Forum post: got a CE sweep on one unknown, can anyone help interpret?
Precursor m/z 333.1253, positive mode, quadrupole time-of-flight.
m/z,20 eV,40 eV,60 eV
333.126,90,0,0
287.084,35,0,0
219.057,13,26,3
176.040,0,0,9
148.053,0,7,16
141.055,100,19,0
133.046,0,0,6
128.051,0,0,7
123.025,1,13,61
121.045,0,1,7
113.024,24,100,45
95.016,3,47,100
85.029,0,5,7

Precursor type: [M+H]+
Q: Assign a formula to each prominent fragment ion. 287.084 C15H12FN2O3+, 219.057 C11H8FN2O2+
Based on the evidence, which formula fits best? C17H17FN2O4
Report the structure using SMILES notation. CCOC(=O)C1(C(=O)Nc2noc(-c3ccccc3F)c2C)CC1
